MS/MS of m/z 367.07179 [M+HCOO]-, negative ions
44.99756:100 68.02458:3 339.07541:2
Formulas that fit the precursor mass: C13H14N4O4S (0.0 ppm), C11H8F2N8O2 (-0.7 ppm), C7H17Cl2FN6O3 (+3.9 ppm), C14H15FN4S2 (+4.3 ppm); 45 CHNOPSFCl formulas within 5 ppm. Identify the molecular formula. C13H14N4O4S. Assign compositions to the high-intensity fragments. 44.99756 CHO2-. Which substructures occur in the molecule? ester, methoxy, sulfonamide, benzene ring. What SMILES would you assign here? COC(=O)c1ccc(S(=O)(=O)N2CC(n3ccnn3)C2)cc1. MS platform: Orbitrap ID-X. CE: 20% (normalized).
